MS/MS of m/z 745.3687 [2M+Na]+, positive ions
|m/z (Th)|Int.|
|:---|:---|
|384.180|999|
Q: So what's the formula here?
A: C21H23N5O
Q: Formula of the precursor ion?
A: C42H46N10NaO2+
Q: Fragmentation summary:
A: 384.180 C21H23N5NaO+
Q: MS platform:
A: Bruker timsTOF Pro 2
Q: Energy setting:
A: 20 eV
Q: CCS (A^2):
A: 269.3
